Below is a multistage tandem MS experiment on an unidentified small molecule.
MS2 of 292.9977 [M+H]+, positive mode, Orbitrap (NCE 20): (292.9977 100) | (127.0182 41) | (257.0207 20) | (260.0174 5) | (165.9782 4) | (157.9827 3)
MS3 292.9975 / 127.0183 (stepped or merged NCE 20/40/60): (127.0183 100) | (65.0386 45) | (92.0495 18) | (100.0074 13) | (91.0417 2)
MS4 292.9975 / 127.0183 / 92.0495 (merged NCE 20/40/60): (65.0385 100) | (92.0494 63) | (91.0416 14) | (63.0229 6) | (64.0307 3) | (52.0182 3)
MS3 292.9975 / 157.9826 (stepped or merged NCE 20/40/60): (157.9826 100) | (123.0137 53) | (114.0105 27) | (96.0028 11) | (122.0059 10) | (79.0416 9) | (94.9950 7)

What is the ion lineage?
C13H10ClN2S2+, minus C7H4NS2 gives C6H6ClN+, minus Cl gives C6H6N+
C13H10ClN2S2+, minus C7H5NS gives C6H5ClNS+
Question: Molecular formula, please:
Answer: C13H9ClN2S2
Question: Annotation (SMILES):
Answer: Nc1ccc(Sc2nc3ccccc3s2)c(Cl)c1
